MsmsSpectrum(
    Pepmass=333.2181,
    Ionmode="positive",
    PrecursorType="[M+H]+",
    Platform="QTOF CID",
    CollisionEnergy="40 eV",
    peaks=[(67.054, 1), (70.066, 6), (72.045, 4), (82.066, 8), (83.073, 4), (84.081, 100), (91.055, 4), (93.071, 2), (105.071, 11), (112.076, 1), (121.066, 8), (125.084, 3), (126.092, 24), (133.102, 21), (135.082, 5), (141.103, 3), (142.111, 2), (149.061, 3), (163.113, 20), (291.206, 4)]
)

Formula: C19H28N2O3
Groups: amide; benzene ring; piperidine
Smiles: CC(=O)N1CCC(NC(=O)COc2cc(C(C)C)ccc2C)CC1
